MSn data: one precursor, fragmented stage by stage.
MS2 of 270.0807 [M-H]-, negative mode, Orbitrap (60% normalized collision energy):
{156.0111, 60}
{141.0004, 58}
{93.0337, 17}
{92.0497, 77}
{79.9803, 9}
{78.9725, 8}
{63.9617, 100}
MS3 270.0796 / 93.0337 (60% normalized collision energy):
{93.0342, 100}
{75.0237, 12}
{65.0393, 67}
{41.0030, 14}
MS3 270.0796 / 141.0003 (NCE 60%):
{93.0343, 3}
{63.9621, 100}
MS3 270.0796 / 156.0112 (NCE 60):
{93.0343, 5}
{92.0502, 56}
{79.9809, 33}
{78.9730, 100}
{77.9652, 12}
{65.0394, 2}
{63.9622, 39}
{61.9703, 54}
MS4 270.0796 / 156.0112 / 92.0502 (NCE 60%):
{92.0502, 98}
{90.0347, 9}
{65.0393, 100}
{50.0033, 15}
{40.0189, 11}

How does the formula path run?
C12H16NO4S-, minus C6H11NO3S gives C6H5O-
{"formula": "C12H17NO4S", "smiles": "CC(C)CC(NS(=O)(=O)c1ccccc1)C(=O)O"}
